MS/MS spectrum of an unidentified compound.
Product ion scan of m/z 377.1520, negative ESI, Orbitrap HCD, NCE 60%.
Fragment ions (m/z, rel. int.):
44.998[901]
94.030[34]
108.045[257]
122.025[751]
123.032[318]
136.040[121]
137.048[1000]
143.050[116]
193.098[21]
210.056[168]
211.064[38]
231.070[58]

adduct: [M+HCOO]-
neutral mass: 332.1536
formula: C18H21FN2O3
groups: amide, benzene ring, pyridine, aryl fluoride
smiles: Cc1cc(=O)c(OCc2ccccc2F)cn1CC(=O)NC(C)C
